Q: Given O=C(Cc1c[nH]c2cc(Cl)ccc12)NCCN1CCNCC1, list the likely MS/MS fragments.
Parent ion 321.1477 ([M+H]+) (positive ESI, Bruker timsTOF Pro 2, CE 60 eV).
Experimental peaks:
TALL, above 30% of base peak	164.026
MEDIUM, 5-30%	128.050 129.058
SHORT, below 5%	101.039
